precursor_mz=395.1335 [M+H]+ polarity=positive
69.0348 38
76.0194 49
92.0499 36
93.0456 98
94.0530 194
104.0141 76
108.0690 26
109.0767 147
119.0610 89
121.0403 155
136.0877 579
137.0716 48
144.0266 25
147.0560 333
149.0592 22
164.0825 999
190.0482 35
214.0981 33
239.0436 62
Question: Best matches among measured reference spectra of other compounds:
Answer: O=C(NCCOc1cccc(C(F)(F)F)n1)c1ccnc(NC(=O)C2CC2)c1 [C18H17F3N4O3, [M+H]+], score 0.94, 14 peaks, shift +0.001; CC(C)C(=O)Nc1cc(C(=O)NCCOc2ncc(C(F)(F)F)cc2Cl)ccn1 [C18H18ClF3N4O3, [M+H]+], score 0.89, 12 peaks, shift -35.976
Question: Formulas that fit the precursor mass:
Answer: C9H19F4N8O3P (+2.1 ppm), C18H17F3N4O3 (+2.4 ppm), C16H19FN6O3S (+9.9 ppm); 166 CHNOPSFCl formulas within 10 ppm
Question: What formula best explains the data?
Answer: C18H17F3N4O3
Question: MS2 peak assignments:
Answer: 190.0482 C8H7F3NO+, 94.0530 C5H6N2+, 92.0499 C6H6N+, 69.0348 C4H5O+
Question: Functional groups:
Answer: amide, pyridine, trifluoromethyl
Question: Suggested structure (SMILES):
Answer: O=C(NCCOc1ncccc1C(F)(F)F)c1ccnc(NC(=O)C2CC2)c1
Question: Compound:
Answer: 2-cyclopropaneamido-N-(2-{[3-(trifluoromethyl)pyridin-2-yl]oxy}ethyl)pyridine-4-carboxamide
Question: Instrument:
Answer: Bruker timsTOF Pro 2
Question: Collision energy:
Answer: 60 eV
Question: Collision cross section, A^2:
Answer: 192.5
